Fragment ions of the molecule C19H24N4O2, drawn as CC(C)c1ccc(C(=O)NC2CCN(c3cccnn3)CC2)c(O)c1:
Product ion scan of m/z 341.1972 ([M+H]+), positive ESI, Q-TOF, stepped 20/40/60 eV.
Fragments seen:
108.0559 49 C5H6N3+
120.0572 11 C6H6N3+
134.0715 9 C7H8N3+
148.0522 18
162.1031 43 C9H12N3+
163.0762 80 C10H11O2+
179.1296 94 C9H15N4+
341.1977 100 C19H25N4O2+
CCS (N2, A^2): 190.0
